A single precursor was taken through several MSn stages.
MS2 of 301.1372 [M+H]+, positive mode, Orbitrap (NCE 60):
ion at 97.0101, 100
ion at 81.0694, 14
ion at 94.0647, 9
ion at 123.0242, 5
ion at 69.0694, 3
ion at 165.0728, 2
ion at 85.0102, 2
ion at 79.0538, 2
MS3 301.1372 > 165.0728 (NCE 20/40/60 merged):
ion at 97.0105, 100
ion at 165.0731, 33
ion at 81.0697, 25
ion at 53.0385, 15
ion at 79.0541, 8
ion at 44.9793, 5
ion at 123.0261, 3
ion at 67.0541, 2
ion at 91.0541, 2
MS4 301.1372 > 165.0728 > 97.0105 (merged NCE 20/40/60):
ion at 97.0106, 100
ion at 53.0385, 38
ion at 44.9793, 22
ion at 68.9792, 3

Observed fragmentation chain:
C17H21N2OS+ -(C7H8N2O)-> C10H13S+ -(C5H8)-> C5H5S+
FORMULA: C17H20N2OS
SMILES: O=C(NCC1(c2cccs2)CCCC1)Nc1ccccc1
